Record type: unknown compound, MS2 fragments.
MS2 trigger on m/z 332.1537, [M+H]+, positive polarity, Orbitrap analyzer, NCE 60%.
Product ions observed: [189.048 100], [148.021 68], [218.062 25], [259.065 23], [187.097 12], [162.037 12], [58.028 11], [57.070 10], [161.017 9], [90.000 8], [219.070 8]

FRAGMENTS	259.065 C12H11N4OS+, 187.097 C10H11N4+, 90.000 C2H4NOS+, 58.028 C2H4NO+, 57.070 C4H9+
DIAGNOSTIC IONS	57.070 = butyl cation
FORMULA	C16H21N5OS
RDBE	9
GROUPS	amide; aniline nitrogen; thioether; benzene ring
SMILES	CC(C)(C)NC(=O)CSc1nnc2n1CCN2c1ccccc1
